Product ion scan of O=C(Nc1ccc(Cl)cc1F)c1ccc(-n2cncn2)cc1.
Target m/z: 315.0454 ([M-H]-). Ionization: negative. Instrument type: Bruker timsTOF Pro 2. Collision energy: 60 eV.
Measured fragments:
ions <- data.frame(mz = c(68.026, 115.030, 116.015, 142.042, 151.991, 268.029),
  intensity = c(5, 7, 4, 100, 14, 5),
  assignment = c("C2H2N3-", NA, "C7H2NO-", "C8H4N3-", "C7H3ClNO-", NA))
